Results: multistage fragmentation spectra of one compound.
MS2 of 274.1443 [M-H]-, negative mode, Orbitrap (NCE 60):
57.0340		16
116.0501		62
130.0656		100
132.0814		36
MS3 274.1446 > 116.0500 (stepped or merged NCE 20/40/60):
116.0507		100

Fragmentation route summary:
C16H20NO3- -(C8H14O3)-> C8H6N-
Question: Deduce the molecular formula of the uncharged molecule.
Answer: C16H21NO3
Question: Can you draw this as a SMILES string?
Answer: CC(C)(C)CC(=O)N1CC(CC(=O)O)c2ccccc21
